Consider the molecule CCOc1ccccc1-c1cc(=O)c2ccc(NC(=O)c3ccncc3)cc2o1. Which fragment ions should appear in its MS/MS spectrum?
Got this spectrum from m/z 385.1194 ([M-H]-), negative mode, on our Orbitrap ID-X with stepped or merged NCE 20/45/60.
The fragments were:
385.1193; 100 <C23H17N2O4-> | 356.0793; 7 <C21H12N2O4-> | 355.0716; 19 <C21H11N2O4-> | 278.0449; 64 <C16H8NO4-> | 250.0498; 7 <C15H8NO3-> |
117.0340; 6 <C8H5O-> | 41.9980; 4 <CNO->
